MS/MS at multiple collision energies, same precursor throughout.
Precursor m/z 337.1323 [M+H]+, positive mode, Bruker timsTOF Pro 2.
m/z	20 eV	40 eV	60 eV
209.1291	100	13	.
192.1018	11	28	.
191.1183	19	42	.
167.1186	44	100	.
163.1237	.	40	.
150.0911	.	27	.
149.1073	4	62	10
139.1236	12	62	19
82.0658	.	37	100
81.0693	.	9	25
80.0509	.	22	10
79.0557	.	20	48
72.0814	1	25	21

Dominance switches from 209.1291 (C11H17N2O2+) to 82.0658 (C5H8N+) across the collision energy range.
Assign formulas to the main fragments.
209.1291 C11H17N2O2+; 192.1018 C11H14NO2+; 191.1183 C11H15N2O+; 167.1186 C9H15N2O+; 163.1237 C10H15N2+; 150.0911 C9H12NO+; 149.1073 C9H13N2+; 139.1236 C8H15N2+
Which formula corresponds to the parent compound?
C17H21ClN2O3
Translate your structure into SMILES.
CC(C)(Oc1ccc(Cl)cc1)C(=O)N1C2CCC1CC(=O)NC2
